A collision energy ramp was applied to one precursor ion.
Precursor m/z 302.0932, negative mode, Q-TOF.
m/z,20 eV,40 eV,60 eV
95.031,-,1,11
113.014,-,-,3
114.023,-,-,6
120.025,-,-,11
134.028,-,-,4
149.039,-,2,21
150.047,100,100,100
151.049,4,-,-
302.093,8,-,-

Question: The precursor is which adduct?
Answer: [M-H]-
Question: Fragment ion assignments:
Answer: 150.047 C7H5FN3-; 120.025 C7H3FN-
Question: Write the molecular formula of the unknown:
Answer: C13H13F4N3O
Question: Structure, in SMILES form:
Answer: CC(C)(CC(=O)Nc1n[nH]c2cc(F)ccc12)C(F)(F)F
